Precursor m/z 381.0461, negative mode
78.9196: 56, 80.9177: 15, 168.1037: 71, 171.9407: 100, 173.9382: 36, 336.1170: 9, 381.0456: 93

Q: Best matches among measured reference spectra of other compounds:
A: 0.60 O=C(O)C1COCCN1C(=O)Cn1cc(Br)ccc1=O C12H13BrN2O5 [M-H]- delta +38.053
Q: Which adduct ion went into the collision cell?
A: [M-H]-
Q: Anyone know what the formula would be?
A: C16H19BrN2O4
Q: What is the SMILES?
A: O=C(O)C1CC2CCCCC2N1C(=O)Cn1cc(Br)ccc1=O
Q: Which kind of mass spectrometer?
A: Bruker timsTOF Pro 2
Q: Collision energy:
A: stepped 20/40/60 eV
Q: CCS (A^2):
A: 182.5
